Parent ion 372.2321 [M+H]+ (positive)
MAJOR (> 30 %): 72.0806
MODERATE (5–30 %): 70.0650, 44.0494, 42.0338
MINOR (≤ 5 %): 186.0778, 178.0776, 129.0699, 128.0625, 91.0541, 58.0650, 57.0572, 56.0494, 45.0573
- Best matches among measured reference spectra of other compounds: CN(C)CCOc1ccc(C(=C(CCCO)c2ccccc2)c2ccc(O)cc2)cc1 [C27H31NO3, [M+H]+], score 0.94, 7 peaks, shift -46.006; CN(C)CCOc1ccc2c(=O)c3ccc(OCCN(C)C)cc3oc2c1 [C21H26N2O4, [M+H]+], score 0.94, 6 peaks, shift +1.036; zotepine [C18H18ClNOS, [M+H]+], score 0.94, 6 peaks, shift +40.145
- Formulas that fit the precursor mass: C26H29NO (-0.2 ppm), C11H33N9OS2 (-0.3 ppm), C16H35F2N3S2 (+2.1 ppm), C14H32F2N5O2P (-3.6 ppm); 19 CHNOPSFCl formulas within 5 ppm
- Formula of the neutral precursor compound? C26H29NO
- Biosynthetic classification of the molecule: Shikimates and Phenylpropanoids / Flavonoids
- Name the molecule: tamoxifen
- Translate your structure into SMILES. CCC(=C(c1ccccc1)c1ccc(OCCN(C)C)cc1)c1ccccc1
- Instrument: Orbitrap ID-X
- CE: 60% (normalized)
